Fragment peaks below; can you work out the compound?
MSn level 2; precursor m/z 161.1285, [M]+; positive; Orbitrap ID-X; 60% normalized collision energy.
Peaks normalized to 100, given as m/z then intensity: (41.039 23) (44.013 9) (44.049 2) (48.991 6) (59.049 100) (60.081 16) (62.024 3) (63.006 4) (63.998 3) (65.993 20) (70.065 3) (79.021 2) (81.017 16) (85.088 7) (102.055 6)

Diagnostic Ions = 60.081 = protonated trimethylamine
Formula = C7H17N2O2+
Smiles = C[N+](C)(C)CC(C)OC(N)=O
Name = bethanechol
